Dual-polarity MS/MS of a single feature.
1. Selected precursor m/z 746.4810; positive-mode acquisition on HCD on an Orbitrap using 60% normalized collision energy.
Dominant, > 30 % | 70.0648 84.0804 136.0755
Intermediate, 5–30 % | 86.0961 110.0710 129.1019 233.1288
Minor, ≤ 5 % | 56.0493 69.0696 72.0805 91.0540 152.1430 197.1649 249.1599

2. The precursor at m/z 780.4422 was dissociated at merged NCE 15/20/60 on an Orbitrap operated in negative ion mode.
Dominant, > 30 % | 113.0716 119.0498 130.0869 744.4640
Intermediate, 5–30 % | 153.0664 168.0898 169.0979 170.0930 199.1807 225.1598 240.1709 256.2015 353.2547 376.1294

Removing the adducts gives 745.4737 from 746.4810 as [M+H]+, 745.4728 from 780.4422 as [M+Cl]-.
- Deduce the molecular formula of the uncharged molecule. C38H63N7O8
- What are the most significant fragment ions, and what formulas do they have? from the [M+Cl]- precursor, 744.4640 C38H62N7O8-, 199.1807 C11H23N2O-, 130.0869 C6H12NO2-, 119.0498 C8H7O-, 113.0716 C5H9N2O-
- What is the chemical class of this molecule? Carboxylic acids and derivatives / Amino acids, peptides, and analogues
- Proper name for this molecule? Neuromedin N
- Structure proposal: CCC(C)C(NC(=O)C(Cc1ccc(O)cc1)NC(=O)C1CCCN1C(=O)C(NC(=O)C(N)CCCCN)C(C)CC)C(=O)NC(CC(C)C)C(=O)O
